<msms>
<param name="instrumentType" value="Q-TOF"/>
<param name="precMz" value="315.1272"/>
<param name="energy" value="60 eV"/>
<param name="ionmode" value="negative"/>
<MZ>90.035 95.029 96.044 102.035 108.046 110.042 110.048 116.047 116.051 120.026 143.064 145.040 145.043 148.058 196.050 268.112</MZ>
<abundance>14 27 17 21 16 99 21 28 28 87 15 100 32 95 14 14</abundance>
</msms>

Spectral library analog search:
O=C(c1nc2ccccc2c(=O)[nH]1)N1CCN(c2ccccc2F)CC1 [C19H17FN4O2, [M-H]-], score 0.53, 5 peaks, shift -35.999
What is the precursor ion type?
[M-H]-
From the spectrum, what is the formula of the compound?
C16H17FN4O2
Product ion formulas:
268.112 C15H14N3O2-, 110.048 C5H6N2O-
Annotated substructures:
amide, lactam, benzene ring, pyrazole, aryl fluoride
Q: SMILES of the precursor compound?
Cc1c(NC(=O)C2CCCC(=O)N2)cnn1-c1ccccc1F
Proposed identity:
(2R)-N-[1-(2-fluorophenyl)-5-methyl-1H-pyrazol-4-yl]-6-oxopiperidine-2-carboxamide
